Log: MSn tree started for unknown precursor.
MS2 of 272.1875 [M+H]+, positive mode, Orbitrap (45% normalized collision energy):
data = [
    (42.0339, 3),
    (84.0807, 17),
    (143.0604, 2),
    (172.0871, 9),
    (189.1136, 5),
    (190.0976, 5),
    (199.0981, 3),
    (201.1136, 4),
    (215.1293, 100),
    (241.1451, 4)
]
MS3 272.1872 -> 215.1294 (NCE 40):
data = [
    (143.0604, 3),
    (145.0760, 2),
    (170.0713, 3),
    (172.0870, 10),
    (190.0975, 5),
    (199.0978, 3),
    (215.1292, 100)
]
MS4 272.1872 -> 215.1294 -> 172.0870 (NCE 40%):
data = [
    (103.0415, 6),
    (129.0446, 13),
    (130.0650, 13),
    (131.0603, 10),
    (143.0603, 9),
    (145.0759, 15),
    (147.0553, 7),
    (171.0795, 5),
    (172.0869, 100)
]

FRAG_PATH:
C15H22N5+ -(C3H7N)-> C12H15N4+ -(C2H5N)-> C10H10N3+
Formula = C15H21N5
Smiles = CN1CCN(c2nc(N(C)C)c3ccccc3n2)CC1
